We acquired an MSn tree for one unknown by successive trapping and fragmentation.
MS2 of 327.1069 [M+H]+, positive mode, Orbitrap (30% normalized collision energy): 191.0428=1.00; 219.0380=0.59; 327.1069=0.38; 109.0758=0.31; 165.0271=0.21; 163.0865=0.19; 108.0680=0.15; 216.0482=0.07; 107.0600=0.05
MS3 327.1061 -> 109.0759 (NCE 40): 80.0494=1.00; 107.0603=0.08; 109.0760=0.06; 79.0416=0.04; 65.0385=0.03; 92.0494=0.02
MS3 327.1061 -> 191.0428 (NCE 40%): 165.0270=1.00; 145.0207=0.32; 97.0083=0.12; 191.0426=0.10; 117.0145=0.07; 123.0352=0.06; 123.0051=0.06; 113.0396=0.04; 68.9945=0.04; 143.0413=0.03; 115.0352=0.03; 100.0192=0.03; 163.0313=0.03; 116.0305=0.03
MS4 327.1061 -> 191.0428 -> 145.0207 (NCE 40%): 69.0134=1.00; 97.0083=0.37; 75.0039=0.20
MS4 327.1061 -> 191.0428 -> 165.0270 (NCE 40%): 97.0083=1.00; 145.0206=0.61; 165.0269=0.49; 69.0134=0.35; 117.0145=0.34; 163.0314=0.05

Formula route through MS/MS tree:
C14H14F3N4O2+ -(C8H5F3N2O2)-> C6H9N2+
C14H14F3N4O2+ -(C7H8N2O)-> C7H6F3N2O+ -(C2H3F)-> C5H3F2N2O+
C14H14F3N4O2+ -(C7H8N2O)-> C7H6F3N2O+ -(C2H2)-> C5H4F3N2O+
{"formula": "C14H13F3N4O2", "smiles": "CC(C(=O)NCc1ccncc1)n1nc(C(F)(F)F)ccc1=O"}
